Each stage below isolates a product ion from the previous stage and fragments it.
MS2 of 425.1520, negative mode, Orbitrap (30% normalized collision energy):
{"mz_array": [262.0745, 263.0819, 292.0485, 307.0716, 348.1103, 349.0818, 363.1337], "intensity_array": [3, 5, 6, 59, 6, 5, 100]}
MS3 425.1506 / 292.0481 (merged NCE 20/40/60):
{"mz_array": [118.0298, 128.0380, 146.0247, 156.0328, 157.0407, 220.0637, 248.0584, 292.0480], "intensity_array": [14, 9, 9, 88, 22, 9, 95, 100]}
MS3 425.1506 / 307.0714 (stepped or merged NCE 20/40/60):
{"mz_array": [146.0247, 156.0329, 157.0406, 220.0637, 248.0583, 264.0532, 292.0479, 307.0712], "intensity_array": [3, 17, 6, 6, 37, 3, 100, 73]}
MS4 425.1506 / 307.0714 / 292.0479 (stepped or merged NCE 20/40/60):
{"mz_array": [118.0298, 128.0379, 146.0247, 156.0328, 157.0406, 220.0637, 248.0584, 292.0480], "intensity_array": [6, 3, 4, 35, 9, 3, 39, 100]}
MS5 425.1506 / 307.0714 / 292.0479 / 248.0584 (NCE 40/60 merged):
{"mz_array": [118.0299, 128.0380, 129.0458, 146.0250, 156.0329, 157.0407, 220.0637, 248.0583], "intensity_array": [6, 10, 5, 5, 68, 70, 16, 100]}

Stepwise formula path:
C23H22FN2O5-, minus C6H11FO gives C17H11N2O4-, minus CH3 gives C16H8N2O4-, minus CO2 gives C15H8N2O2-
Adduct: [M-H]-
Formula: C23H23FN2O5
Smiles: c12ccc(OC)cc1c(C(=O)Nc1cc(C(=O)OC(C)(C)C)ccc1F)cn2C(C)=O
Name: CBP/p300-IN-1
